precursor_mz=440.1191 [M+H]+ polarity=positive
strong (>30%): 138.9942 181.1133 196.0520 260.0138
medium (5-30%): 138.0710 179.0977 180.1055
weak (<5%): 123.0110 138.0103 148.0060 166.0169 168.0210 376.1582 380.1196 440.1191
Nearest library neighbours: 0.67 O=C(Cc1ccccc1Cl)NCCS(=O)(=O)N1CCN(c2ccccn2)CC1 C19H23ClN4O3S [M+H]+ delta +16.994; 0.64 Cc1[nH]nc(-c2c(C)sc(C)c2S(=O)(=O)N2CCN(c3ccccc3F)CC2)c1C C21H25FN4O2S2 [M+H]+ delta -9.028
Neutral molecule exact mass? 439.1133
Predicted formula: C20H23ClFN3O3S
Fragment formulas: 181.1133 C10H14FN2+, 179.0977 C10H12FN2+, 138.9942 C7H4ClO+, 138.0710 C8H9FN+, 138.0103 C7H5ClN+
Q: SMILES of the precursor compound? S(=O)(=O)(CCCNC(=O)c1ccc(Cl)cc1)N1CCN(c2ccc(F)cc2)CC1
Which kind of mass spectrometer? Orbitrap ID-X
CE: 30% (normalized)
